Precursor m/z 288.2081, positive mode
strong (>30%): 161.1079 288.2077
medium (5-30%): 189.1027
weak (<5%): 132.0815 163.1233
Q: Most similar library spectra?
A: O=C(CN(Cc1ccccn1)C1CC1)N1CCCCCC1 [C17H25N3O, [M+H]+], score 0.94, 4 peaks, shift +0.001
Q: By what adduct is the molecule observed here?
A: [M+H]+
Q: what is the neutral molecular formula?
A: C17H25N3O
Q: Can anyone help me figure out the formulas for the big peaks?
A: 189.1027 C11H13N2O+, 163.1233 C10H15N2+, 161.1079 C10H13N2+
Q: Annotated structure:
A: CC1CCCN(C(=O)CN(Cc2ccccn2)C2CC2)C1
Q: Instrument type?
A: Bruker timsTOF Pro 2
Q: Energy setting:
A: 20 eV
Q: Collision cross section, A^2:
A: 170.3
